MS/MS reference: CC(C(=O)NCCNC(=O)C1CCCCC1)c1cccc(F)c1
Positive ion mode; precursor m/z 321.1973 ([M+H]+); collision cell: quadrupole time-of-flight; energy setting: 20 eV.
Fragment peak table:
large (over 30%): 193.114, 194.098, 211.124, 321.198
medium (5 to 30%): 83.086, 153.139, 154.123, 171.150
small (up to 5%): 111.081, 123.061
Ion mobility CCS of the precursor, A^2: 183.6
